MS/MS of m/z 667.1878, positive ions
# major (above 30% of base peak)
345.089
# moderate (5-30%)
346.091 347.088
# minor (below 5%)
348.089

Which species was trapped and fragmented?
[2M+Na]+
Monoisotopic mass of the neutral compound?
322.0987
Empirical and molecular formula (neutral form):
C15H18N2O4S
What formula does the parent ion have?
C30H36N4NaO8S2+
MS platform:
Bruker timsTOF Pro 2
Energy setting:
40 eV
Collision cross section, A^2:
236.6
